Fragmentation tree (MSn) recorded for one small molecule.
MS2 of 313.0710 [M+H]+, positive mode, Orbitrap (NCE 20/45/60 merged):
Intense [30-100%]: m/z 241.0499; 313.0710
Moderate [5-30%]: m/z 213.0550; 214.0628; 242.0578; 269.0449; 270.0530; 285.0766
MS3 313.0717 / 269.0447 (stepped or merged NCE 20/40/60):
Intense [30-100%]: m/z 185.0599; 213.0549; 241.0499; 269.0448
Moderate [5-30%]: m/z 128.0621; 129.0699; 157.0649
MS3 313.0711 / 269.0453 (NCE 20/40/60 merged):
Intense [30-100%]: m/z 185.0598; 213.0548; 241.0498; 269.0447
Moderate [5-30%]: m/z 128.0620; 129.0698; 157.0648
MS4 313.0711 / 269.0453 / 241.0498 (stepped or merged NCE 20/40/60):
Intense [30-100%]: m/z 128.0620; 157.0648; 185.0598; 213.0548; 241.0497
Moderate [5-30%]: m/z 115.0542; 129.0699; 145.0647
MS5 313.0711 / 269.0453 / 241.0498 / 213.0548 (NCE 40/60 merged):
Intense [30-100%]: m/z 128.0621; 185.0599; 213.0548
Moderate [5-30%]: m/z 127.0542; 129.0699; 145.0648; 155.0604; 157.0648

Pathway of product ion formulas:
C17H13O6+, minus C2H4O gives C15H9O5+, minus CO gives C14H9O4+, minus CO gives C13H9O3+
MolecularFormula: C17H12O6. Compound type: Phenylpropanoids and polyketides > Coumarins and derivatives > Furanocoumarins. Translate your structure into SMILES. COc1cc2c(c3oc(=O)c4c(c13)CCC4=O)C1C=COC1O2. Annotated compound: AFLATOXIN B1. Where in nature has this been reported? Homo sapiens.
